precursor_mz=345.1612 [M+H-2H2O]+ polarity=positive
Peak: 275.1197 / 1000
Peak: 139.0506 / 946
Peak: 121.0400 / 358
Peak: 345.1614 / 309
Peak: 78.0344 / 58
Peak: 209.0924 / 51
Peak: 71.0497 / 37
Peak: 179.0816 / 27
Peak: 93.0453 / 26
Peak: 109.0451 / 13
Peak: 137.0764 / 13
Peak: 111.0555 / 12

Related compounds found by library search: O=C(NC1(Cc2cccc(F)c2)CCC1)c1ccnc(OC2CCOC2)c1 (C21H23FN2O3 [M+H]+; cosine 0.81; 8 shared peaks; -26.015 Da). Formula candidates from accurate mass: C22H24N2O4 (+3.8 ppm), C19H34ClFS2 (-6.3 ppm), C17H33ClN2OS2 (+7.3 ppm), C20H24N6S (-8.6 ppm), C15H29FN4O2S2 (+9.1 ppm); 85 CHNOPSFCl formulas within 10 ppm. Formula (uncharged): C22H24N2O4. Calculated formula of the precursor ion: C22H21N2O2+. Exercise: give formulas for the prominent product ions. 275.1197 C18H15N2O+, 139.0506 C6H7N2O2+, 121.0400 C6H5N2O+, 78.0344 C5H4N+. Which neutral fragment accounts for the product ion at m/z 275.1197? C4H6O. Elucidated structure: c1cccc(C(CC(=O)O)NC(=O)CCN2C(=O)CCc3ccccc32)c1C. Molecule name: 3-(2-methylphenyl)-3-[3-(2-oxo-1,2,3,4-tetrahydroquinolin-1-yl)propanamido]propanoic acid. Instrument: Bruker timsTOF Pro 2. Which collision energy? stepped 20/40/60 eV. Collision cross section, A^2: 190.1.
